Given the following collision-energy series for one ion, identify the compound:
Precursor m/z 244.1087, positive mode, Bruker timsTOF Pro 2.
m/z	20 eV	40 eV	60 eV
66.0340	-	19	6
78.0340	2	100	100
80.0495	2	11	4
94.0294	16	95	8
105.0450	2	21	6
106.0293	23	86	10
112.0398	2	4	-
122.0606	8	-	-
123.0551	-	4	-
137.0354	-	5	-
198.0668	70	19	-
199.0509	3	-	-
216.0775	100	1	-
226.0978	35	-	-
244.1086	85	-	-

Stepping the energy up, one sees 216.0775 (C11H10N3O2+) lose its lead to 78.0340 (C5H4N+).
{"adduct": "[M+H]+", "formula": "C13H13N3O2", "smiles": "CCOc1cccc(NC(=O)c2cccnc2)n1", "name": "N-(6-ethoxypyridin-2-yl)pyridine-3-carboxamide"}
